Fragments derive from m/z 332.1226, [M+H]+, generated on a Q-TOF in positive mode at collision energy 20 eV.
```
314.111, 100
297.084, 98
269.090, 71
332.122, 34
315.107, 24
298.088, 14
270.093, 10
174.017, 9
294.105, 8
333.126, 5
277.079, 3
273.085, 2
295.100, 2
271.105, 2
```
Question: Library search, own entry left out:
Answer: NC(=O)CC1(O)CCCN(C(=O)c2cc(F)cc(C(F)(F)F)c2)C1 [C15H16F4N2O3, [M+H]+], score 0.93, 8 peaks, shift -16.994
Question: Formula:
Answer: C14H16F3N3O3
Question: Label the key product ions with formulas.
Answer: 314.111 C14H15F3N3O2+; 297.084 C14H12F3N2O2+; 294.105 C14H14F2N3O2+; 269.090 C13H12F3N2O+; 174.017 C7H3F3NO+
Question: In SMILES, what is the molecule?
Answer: NC(=O)CC1(O)CCCN(C(=O)c2ccncc2C(F)(F)F)C1
